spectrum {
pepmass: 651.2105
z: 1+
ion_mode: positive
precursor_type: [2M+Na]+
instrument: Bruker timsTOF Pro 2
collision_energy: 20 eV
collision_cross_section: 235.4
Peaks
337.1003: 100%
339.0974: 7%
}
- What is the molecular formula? C14H19FN2O3S
- Precursor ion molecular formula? C28H38F2N4NaO6S2+
